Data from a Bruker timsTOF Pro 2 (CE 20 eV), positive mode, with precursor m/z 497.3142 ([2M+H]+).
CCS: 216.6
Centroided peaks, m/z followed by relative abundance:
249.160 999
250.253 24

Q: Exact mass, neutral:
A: 248.1525
Q: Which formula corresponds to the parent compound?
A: C14H20N2O2
